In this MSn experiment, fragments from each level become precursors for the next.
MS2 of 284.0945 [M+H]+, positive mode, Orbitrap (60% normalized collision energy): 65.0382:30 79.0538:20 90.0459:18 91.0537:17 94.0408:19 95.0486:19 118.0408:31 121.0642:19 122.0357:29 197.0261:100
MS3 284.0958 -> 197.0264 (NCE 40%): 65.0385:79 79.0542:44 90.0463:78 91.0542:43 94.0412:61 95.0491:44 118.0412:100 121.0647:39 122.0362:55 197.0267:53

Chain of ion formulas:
C13H18NO4S+ -(C4H9NO)-> C9H9O3S+
FORMULA: C13H17NO4S
SMILES: Cc1ccc(C(=O)NC2CCOC2)cc1S(C)(=O)=O
